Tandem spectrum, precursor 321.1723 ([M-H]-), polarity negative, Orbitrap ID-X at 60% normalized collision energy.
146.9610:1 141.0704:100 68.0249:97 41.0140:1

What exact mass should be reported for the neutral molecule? 322.1794
Give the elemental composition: C19H22N4O
Assign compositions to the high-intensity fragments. 141.0704 C11H9-, 68.0249 C2H2N3-
Propose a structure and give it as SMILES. CC(C)C(Cn1ccnn1)NC(=O)Cc1cccc2ccccc12
